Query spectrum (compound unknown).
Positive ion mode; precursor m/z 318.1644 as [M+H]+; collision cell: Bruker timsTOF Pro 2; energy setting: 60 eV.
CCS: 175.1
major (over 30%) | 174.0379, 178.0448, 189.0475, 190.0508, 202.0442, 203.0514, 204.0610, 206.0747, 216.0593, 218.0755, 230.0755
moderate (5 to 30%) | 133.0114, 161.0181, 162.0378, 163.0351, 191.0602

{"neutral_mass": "317.1562", "precursor_ion": "C17H24N3OS+", "formula": "C17H23N3OS", "rdbe": "8", "name": "2-(1-{8-thia-4,6-diazatricyclo[7.4.0.0,2,7]trideca-1(9),2,4,6-tetraen-3-yl}pyrrolidin-2-yl)propan-2-ol", "smiles": "CC(C)(O)C1CCCN1c1ncnc2sc3c(c12)CCCC3"}
